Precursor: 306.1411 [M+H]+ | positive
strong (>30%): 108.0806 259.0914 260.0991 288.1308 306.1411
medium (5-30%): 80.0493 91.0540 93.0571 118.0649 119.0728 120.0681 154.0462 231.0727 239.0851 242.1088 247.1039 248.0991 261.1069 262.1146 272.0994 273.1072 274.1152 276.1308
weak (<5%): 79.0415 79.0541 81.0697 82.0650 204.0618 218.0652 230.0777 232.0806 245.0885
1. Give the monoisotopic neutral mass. 305.1340
2. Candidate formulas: C16H17F2N3O (-0.5 ppm), C8H19ClF3N7 (-1.4 ppm), C11H23N5OS2 (-1.9 ppm), C19H16FN3 (+3.3 ppm), C9H14F3N9 (+4.6 ppm); 13 CHNOPSFCl formulas within 5 ppm
3. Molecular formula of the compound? C16H17F2N3O
4. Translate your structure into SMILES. Cc1nc(Nc2ccc(F)cc2F)cc(C2CCOCC2)n1
5. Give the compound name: N-(2,4-difluorophenyl)-2-methyl-6-(oxan-4-yl)pyrimidin-4-amine
6. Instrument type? Orbitrap ID-X
7. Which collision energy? NCE 60%
